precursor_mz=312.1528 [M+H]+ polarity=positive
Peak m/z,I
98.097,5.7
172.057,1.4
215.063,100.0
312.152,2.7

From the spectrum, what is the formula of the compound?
C15H19F2N3O2
Detected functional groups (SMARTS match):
urea, pyridine
Identify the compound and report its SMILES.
C=C1CCN(C(=O)NCc2cc(OCC(F)F)ccn2)CC1
Molecule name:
N-{[4-(2,2-difluoroethoxy)pyridin-2-yl]methyl}-4-methylidenepiperidine-1-carboxamide
Instrument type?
Bruker timsTOF Pro 2
Energy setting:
20 eV
